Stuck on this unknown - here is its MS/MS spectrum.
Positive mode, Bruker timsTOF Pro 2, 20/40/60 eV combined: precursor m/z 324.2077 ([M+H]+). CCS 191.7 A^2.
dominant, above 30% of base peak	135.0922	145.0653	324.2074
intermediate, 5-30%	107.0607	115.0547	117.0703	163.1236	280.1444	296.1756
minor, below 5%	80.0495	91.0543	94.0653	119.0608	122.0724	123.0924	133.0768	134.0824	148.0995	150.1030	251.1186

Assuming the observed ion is [M+H]+, M is 324.2077 - 1.0073 = 323.2004 Da.
Mass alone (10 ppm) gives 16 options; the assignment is C20H25N3O, error +2.0 ppm, RDBE 10.
Diagnostic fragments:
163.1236 C10H15N2+, loss of C10H11NO
145.0653 C10H9O+, loss of C10H17N3
135.0922 C8H11N2+, loss of C12H15NO
117.0703 C9H9+, loss of C11H17N3O
107.0607 C6H7N2+, loss of C14H19NO
Taken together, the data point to N(Cc1ccc(N(CC)CC)nc1)C(=O)c1ccc2c(c1)CCC2 (C20H25N3O).
